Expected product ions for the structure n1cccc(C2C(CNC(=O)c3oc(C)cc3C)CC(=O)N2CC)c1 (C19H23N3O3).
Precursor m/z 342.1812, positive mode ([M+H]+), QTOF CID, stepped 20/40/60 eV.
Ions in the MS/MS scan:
{[97.066, 34][C6H9O+]  [118.066, 38][C8H8N+]  [123.045, 1000][C7H7O2+]  [130.066, 20][C9H8N+]  [132.082, 26][C9H10N+]  [191.119, 163][C11H15N2O+]  [246.125, 51][C13H16N3O2+]  [342.182, 538][C19H24N3O3+]}
